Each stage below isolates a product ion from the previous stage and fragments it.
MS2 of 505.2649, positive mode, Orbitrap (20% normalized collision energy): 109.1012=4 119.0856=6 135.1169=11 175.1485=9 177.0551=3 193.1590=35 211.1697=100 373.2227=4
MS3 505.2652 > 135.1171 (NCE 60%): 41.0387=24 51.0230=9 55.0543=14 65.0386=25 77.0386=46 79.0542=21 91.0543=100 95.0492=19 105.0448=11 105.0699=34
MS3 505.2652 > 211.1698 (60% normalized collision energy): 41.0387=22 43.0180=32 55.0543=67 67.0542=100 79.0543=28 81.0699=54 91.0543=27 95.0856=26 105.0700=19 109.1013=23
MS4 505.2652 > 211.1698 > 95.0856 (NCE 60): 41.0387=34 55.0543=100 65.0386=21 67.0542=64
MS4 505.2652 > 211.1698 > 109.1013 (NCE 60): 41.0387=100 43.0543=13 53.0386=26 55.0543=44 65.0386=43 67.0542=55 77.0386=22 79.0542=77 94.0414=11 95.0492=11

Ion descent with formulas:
C24H41O11+ -(C14H26O11)-> C10H15+
C24H41O11+ -(C11H18O9)-> C13H23O2+ -(C6H12O2)-> C7H11+
C24H41O11+ -(C11H18O9)-> C13H23O2+ -(C5H10O2)-> C8H13+
ADDUCT	[M+H]+
FORMULA	C24H40O11
CLASS	Fatty Acyls / Fatty acyl glycosides
NP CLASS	Terpenoids; Apocarotenoids; Apocarotenoids(ε-)
NAME	2-Cyclohexen-1-one, 3,5,5-trimethyl-4-(3-((6-O-beta-D-xylopyranosyl-beta-D-glucopyranosyl)oxy)butyl)-
SMILES	CC1=CC(=O)CC(C)(C)C1CCC(C)OC1OC(COC2OCC(O)C(O)C2O)C(O)C(O)C1O
REPORTED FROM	Salacia chinensis
